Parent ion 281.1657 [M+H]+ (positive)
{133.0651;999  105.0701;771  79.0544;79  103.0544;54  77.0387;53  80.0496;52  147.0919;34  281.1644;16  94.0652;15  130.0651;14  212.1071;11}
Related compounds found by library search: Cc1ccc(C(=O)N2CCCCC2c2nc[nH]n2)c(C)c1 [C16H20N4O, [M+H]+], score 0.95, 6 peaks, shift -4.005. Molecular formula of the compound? C18H20N2O. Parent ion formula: C18H21N2O+. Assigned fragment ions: 147.0919 C9H11N2+; 133.0651 C9H9O+; 105.0701 C8H9+; 103.0544 C8H7+; 80.0496 C5H6N+; 77.0387 C6H5+. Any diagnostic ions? 77.0387 = phenyl. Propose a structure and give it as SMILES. Cc1ccc(C)c(C(=O)N2CCCC2c2ccncc2)c1. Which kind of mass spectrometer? Bruker timsTOF Pro 2. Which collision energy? 40 eV. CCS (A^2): 173.9.
